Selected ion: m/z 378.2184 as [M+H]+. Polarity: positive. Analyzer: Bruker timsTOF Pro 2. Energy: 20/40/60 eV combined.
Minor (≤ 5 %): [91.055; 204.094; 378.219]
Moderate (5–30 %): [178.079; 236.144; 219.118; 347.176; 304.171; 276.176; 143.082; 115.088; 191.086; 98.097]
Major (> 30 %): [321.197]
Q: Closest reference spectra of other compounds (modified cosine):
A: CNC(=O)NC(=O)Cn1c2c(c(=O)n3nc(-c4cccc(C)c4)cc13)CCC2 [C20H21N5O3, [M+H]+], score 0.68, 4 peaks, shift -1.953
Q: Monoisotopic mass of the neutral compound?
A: 377.2103
Q: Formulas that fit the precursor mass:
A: C10H26F3N9O3 (+0.1 ppm), C17H33Cl2N5 (-0.5 ppm), C11H30F2N7O3P (-1.2 ppm), C23H27N3O2 (+2.1 ppm), C18H28ClN7 (+4.4 ppm); 44 CHNOPSFCl formulas within 10 ppm
Q: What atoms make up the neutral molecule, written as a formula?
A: C23H27N3O2
Q: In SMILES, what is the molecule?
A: CNC(=O)NC(C)(C)C(=O)NCC1CC2c3ccccc3C1c1ccccc12
